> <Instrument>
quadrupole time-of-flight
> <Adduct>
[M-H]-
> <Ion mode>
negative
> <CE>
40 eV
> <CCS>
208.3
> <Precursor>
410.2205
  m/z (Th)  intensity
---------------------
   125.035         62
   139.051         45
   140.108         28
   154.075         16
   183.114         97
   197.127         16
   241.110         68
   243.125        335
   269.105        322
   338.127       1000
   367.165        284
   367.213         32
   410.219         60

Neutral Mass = 411.2270
Formula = C22H29N5O3
Precursor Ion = C22H28N5O3-
Rdbe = 11
Smiles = CCCC1(CCC)NC(=O)N(CC(=O)Nc2c(C)nn(-c3ccccc3)c2C)C1=O
